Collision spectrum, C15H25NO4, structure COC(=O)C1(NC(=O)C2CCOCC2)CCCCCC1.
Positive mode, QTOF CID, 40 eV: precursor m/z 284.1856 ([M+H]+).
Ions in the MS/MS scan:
# strong, 30-100%
112.1125
# medium, 5-30%
67.0544, 85.0647, 95.0858, 155.1081
# weak, 0-5%
123.0806
Collision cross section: 164.8
